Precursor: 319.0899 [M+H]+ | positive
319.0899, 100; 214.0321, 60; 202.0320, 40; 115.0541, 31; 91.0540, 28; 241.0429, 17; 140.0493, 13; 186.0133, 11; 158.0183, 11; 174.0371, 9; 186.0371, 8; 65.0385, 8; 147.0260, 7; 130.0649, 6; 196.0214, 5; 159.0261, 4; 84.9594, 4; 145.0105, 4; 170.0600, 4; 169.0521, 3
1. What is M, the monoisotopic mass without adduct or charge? 318.0827
2. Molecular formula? C19H14N2OS
3. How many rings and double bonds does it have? 14
4. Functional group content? benzene ring; thiophene; pyrimidine
5. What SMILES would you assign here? O=c1[nH]c(Cc2ccccc2)nc2scc(-c3ccccc3)c12
6. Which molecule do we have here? 2-benzyl-5-phenylthieno[2,3-d]pyrimidin-4(3H)-one
7. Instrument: Orbitrap ID-X, MSn scans merged into one pseudo-MS2
8. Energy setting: NCE 20/40/45/60 merged
